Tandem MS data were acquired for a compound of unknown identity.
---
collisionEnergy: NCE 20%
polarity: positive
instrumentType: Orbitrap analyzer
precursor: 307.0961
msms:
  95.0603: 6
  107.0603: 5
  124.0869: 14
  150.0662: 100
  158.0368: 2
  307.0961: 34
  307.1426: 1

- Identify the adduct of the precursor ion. [M+H]+
- What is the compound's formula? C14H15ClN4O2
- Enter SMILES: COc1ccc(Cl)cc1NC(=O)N1CCc2nc[nH]c2C1
- What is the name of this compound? N-(5-CHLORO-2-METHOXYPHENYL)-1H,4H,5H,6H,7H-IMIDAZO[4,5-C]PYRIDINE-5-CARBOXAMIDE
